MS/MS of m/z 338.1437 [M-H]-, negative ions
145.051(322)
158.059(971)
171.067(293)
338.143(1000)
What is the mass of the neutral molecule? 339.1518. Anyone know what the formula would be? C18H21N5S. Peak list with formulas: 171.067 C9H7N4-; 158.059 C8H6N4-; 145.051 C7H5N4-. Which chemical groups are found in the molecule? tertiary amine; pyridine; piperidine; thiophene; pyrimidine. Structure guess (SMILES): c1csc(C2CCN(CCNc3ncnc4cnccc34)CC2)c1. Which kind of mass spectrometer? Orbitrap ID-X. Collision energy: NCE 45%.
